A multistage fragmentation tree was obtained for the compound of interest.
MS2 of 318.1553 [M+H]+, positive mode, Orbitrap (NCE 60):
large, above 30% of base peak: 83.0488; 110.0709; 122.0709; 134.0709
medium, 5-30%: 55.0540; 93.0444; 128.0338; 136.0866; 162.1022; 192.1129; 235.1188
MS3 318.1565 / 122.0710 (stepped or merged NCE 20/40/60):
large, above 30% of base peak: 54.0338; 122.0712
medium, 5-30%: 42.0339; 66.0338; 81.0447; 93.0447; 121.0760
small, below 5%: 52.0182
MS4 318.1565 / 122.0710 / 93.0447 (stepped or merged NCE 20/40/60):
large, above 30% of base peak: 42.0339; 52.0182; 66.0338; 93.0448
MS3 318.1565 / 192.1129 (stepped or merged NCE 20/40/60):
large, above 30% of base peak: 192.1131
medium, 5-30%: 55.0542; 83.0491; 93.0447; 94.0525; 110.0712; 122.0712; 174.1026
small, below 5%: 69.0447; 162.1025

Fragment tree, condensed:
C15H20N5O3+, minus C9H12N2O3 gives C6H8N3+, minus CH3N gives C5H5N2+
C15H20N5O3+, minus C5H6N2O2 gives C10H14N3O+
FORMULA	C15H19N5O3
SMILES	Cc1nccc(NC2COCCC2NC(=O)c2cc(C)on2)n1
